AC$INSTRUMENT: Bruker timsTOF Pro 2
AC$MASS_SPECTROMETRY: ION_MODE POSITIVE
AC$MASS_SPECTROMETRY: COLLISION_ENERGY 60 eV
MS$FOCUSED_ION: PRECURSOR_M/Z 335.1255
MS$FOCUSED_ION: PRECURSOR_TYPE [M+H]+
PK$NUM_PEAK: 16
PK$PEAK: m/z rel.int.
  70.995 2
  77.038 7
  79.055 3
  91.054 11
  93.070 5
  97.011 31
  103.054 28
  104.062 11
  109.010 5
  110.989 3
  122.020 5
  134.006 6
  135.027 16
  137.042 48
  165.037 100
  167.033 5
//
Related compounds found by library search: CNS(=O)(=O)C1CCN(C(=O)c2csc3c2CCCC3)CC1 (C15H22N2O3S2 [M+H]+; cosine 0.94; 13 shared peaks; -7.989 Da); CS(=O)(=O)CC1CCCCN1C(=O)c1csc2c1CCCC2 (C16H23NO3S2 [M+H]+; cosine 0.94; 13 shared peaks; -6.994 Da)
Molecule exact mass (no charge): 334.1174
Formulas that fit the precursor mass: C11H21F3N2O4S (+2.4 ppm), C17H22N2OS2 (+2.6 ppm), C19H20F2OS (-6.2 ppm), C12H22F3O5P (+7.6 ppm), C16H21F3O2S (-9.6 ppm); 76 CHNOPSFCl formulas within 10 ppm
Provide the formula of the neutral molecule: C17H22N2OS2
2D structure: CN(C)C(CNC(=O)c1csc2c1CCCC2)c1cccs1
What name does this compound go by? N-[2-(dimethylamino)-2-(thiophen-2-yl)ethyl]-4,5,6,7-tetrahydro-1-benzothiophene-3-carboxamide
